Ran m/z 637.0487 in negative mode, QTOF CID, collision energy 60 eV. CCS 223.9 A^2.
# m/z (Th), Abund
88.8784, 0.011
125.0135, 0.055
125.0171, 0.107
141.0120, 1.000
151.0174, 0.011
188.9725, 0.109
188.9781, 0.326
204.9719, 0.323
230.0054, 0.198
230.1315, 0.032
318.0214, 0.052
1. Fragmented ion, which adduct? [2M-H]-
2. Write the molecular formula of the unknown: C12H14ClNO5S
3. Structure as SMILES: Cc1ccc(Cl)cc1S(=O)(=O)N1CCOCC1C(=O)O
